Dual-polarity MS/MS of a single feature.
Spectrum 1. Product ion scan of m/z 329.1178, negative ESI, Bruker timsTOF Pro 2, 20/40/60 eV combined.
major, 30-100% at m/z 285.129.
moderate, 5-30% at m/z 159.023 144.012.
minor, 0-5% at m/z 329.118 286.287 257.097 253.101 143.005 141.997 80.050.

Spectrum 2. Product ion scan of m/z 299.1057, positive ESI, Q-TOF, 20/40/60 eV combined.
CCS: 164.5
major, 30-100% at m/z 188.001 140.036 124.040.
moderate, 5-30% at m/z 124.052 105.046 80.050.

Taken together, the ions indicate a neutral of 330.1251 from 329.1178 as [M-H]-; 330.1246 from 299.1057 as [M+H-CH3OH]+.
From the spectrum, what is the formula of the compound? C14H22N2O5S
Determine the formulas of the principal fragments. from the [M+H-CH3OH]+ precursor, 188.001 C6H6NO4S+, 124.040 C6H6NO2+, 80.050 C5H6N+
Best-matching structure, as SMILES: COCC1(CCNS(=O)(=O)c2cc(C(=O)O)n(C)c2)CCC1
